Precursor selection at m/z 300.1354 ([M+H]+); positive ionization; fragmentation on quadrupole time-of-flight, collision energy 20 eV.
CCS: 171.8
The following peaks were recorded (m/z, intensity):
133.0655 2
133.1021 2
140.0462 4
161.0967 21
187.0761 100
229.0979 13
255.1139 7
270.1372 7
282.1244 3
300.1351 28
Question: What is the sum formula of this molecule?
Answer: C16H17N3O3
Question: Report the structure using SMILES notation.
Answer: CCc1ccc2oc(C(=O)Nc3nonc3CC)c(C)c2c1
